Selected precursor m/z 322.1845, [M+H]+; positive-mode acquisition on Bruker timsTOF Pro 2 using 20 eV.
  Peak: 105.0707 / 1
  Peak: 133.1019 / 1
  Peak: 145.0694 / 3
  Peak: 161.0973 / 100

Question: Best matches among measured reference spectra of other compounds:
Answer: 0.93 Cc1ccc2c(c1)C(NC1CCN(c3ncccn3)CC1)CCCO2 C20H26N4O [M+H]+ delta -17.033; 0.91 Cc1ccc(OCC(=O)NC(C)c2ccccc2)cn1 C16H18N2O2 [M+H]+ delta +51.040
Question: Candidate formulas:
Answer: C15H28FNO3S (-0.5 ppm), C18H27NO2S (+3.0 ppm), C15H26ClF2N3 (-3.5 ppm), C13H28ClN5S (+5.7 ppm), C15H31NO2S2 (-7.5 ppm); 18 CHNOPSFCl formulas within 10 ppm
Question: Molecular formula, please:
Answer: C18H27NO2S
Question: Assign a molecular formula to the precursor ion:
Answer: C18H28NO2S+
Question: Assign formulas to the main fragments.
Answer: 161.0973 C11H13O+; 145.0694 C7H13OS+
Question: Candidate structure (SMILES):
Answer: CSC1(CNC2CCCOc3cc(C)ccc32)CCOCC1
